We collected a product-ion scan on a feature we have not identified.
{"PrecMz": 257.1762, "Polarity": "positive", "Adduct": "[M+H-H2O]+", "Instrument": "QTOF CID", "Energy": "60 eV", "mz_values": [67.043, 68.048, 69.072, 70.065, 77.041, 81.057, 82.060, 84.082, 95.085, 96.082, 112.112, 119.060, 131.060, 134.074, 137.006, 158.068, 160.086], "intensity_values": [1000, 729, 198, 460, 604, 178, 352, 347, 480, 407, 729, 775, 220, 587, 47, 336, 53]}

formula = C15H22N4O
smiles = CC(N)C1CCCCN1C(=O)c1ccnc(C2CC2)n1
